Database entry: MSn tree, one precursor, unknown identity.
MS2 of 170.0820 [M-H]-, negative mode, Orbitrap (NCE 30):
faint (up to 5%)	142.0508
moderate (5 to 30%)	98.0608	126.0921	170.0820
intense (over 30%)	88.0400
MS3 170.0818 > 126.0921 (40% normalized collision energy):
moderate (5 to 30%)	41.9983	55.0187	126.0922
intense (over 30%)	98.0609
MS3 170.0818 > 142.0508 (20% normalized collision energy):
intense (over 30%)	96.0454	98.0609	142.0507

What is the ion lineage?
C8H12NO3- -(CO2)-> C7H12NO-
C8H12NO3- -(C2H4)-> C6H8NO3-
formula	C8H13NO3
name	2-(cyclobutylformamido)propanoic acid
smiles	CC(NC(=O)C1CCC1)C(=O)O
